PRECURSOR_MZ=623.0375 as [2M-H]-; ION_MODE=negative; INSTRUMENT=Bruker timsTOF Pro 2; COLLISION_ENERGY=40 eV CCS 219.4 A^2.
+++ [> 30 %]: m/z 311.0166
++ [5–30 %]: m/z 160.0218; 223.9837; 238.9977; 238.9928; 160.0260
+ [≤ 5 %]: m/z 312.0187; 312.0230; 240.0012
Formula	C12H12N2O4S2
Smiles	CC(NS(=O)(=O)c1csc(-c2ccccc2)n1)C(=O)O
Name	(2R)-2-(2-phenyl-1,3-thiazole-4-sulfonamido)propanoic acid
